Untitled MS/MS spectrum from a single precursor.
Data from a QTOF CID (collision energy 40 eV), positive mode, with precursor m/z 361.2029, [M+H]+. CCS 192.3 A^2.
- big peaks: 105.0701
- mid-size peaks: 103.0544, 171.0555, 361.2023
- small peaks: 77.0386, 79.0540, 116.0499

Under [M+H]+, neutral M equals 361.2029 - 1.0073 = 360.1956 Da.
Filtering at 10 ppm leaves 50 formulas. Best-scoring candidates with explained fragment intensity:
C19H25FN4O2 -1.5 ppm, 100%
C22H24N4O +1.7 ppm, 100%
C20H29N2O2P -2.9 ppm, 100%
Tied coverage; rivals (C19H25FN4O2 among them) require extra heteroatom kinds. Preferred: C22H24N4O, +1.7 ppm, RDBE 13.
With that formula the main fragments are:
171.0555 C10H7N2O+, loss of C12H18N2
105.0701 C8H9+, loss of C14H16N4O
103.0544 C8H7+, loss of C14H18N4O
79.0540 C6H7+, loss of C16H18N4O
77.0386 C6H5+, loss of C16H20N4O; phenyl
Fragment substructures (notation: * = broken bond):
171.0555 *C(=O)c1cncn1-c1ccccc1
105.0701 *Cc1ccccc1C
103.0544 *Cc1ccccc1C
79.0540 *c1ccccc1
The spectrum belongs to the C22H24N4O compound Cc1ccccc1CN1CCN(C(=O)c2cncn2-c2ccccc2)CC1.
